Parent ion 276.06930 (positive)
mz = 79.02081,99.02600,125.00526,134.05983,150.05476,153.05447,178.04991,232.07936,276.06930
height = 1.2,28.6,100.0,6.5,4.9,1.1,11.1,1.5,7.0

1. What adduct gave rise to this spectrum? [M+H]+
2. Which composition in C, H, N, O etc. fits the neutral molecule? C14H13NO3S
3. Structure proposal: Cc1cc(NC(=O)c2cscc2C)ccc1C(=O)O
4. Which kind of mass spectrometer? Orbitrap ID-X
5. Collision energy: NCE 30
